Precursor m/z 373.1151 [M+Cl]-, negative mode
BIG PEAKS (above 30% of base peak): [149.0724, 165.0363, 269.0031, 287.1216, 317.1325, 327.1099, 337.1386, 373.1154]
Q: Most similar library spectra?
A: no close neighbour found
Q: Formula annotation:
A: C17H20F2N2O3
Q: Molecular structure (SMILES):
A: CC(C)N1C(=O)CCC1C(=O)NC1(c2c(F)cccc2F)COC1
Q: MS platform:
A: Orbitrap ID-X
Q: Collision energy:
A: NCE 15%
